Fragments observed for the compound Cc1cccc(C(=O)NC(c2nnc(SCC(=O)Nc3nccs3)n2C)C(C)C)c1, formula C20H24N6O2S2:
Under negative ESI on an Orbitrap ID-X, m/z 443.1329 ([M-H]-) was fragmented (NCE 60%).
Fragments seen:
ABUNDANT at m/z 99.002 [C3H3N2S-], 114.012, 134.060, 168.059.
LESS ABUNDANT at m/z 41.998 [CNO-], 57.975 [CNS-], 65.014 [C3HN2-], 71.991 [C2H2NS-], 123.997 [C4H2N3S-], 180.034.
